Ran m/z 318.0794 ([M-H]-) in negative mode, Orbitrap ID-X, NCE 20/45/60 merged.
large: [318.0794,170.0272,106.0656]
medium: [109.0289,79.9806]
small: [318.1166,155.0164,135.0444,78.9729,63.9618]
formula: C16H17NO4S
smiles: Cc1ccc(S(=O)(=O)NCC2COc3ccccc3O2)cc1
